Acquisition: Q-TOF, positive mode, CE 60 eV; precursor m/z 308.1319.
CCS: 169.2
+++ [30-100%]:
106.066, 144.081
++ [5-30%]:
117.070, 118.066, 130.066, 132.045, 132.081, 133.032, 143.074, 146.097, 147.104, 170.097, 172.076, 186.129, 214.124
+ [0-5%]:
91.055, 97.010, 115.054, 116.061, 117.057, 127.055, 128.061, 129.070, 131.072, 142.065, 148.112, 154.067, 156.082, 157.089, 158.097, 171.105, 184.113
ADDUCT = [M+H]+
FORMULA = C16H21NO3S
GROUPS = amide, benzene ring
SMILES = CC1Cc2ccccc2N(C(=O)CC2CCS(=O)(=O)C2)C1
